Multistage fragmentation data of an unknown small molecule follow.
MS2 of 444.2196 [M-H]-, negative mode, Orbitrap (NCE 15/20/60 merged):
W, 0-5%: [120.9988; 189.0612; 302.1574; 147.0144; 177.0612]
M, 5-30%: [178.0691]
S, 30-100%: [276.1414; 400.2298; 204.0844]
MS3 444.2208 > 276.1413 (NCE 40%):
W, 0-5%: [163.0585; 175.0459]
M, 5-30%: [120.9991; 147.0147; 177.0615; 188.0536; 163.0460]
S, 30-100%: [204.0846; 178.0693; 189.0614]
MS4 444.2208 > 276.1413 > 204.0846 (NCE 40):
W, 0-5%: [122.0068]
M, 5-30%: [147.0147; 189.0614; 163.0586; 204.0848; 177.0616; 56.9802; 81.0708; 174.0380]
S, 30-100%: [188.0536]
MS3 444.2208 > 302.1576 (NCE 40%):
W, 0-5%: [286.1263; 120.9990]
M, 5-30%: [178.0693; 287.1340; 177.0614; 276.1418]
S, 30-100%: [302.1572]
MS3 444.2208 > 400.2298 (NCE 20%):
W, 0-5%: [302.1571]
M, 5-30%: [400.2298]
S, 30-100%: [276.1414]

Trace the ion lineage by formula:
C25H34NO4S- -(C9H12O3)-> C16H22NOS- -(C4H8O)-> C12H14NS-
C25H34NO4S- -(C7H10O3)-> C18H24NOS-
C25H34NO4S- -(CO2)-> C24H34NO2S-
Question: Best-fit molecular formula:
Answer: C25H35NO4S
Question: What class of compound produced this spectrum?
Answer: Organoheterocyclic compounds > Thiophenes > Thiophene carboxylic acids and derivatives
Question: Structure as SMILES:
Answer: CC1CCC(C(=O)N(c2cc(C#CC(C)(C)C)sc2C(=O)O)C2CCC(O)CC2)CC1
Question: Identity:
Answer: Lomibuvir
